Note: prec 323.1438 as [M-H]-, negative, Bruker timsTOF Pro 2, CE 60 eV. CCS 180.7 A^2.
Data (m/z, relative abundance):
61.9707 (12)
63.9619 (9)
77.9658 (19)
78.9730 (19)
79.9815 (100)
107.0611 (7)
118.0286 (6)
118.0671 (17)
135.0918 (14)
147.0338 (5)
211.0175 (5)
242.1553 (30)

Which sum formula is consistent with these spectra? C16H24N2O3S
Structure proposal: CCc1ccc(NC(=O)CC2CCCCC2)cc1S(N)(=O)=O
